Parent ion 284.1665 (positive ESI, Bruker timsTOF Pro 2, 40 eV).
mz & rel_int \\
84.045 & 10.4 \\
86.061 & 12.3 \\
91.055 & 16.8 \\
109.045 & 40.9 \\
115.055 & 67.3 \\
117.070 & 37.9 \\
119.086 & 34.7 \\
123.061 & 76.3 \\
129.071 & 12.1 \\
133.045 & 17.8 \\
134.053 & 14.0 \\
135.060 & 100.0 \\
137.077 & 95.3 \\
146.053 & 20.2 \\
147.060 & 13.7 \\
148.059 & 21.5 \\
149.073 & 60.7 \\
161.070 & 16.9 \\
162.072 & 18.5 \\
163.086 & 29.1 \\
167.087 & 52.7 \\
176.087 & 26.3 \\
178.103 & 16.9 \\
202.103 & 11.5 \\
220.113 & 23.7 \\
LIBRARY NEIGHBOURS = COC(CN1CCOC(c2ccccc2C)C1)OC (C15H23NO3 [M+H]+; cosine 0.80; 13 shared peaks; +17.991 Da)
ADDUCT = [M+H]+
NEUTRAL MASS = 283.1584
FORMULA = C15H22FNO3
PRECURSOR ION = C15H23FNO3+
FRAGMENTS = 137.077 C9H10F+; 135.060 C9H8F+; 123.061 C8H8F+
SMILES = COC(CN1CCOC(c2ccc(F)c(C)c2)C1)OC
NAME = 4-(2,2-dimethoxyethyl)-2-(4-fluoro-3-methylphenyl)morpholine
